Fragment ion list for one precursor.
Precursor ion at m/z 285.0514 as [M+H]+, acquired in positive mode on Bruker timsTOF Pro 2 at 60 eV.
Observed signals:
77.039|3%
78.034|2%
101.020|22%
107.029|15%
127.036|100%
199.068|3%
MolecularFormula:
C12H10F2N2O2S
Canonical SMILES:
O=S(=O)(Cc1ccc(F)cc1F)Nc1ccccn1
